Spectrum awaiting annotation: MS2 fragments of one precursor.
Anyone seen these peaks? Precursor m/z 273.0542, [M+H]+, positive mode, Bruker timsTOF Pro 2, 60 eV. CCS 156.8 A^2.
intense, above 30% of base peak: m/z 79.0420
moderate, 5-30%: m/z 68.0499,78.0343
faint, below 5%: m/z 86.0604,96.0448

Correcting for [M+H]+, the parent compound comes out at 273.0542 - 1.0073 = 272.0469 Da.
Of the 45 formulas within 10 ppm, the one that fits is C10H12N2O5S (+0.8 ppm, RDBE 6).
Fragment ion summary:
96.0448 C5H6NO+, loss of C5H7NO4S
86.0604 C4H8NO+, loss of C6H5NO4S
79.0420 C5H5N+, loss of C5H8NO5S
78.0343 C5H4N+, loss of C5H9NO5S
68.0499 C4H6N+, loss of C6H7NO5S
These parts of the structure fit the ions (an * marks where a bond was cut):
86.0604 *C1CC(O)CN1*
79.0420 *c1cccnc1
78.0343 *c1cccnc1
Final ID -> O=C(O)C1CC(O)CN1S(=O)(=O)c1cccnc1 | C10H12N2O5S
